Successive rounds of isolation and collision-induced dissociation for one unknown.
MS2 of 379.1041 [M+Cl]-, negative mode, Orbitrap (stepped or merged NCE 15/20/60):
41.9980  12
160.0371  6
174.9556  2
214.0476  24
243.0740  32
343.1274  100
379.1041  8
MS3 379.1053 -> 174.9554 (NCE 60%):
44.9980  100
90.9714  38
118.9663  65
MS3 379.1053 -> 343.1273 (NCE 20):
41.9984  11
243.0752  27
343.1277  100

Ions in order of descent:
C16H19ClF3N2O3- -(ClH)-> C16H18F3N2O3-
Formula	C16H19F3N2O3
Smiles	CC(C)(C)OC(=O)N1CC(C(=O)Nc2cccc(C(F)(F)F)c2)C1
